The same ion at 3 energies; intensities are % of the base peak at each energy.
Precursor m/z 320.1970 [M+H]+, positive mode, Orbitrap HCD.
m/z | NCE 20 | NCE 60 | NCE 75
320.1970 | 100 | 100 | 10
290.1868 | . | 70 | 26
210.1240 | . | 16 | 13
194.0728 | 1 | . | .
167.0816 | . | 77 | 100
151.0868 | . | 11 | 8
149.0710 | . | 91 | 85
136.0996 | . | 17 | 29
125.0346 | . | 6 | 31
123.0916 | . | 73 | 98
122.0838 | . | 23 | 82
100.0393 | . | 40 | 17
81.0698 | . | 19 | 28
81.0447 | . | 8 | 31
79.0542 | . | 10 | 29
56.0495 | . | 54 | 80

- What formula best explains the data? C17H25N3O3
- Write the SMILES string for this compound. n12c(C(=O)N3CCOC4(CCOCC4)CC3)cnc1CCCC2
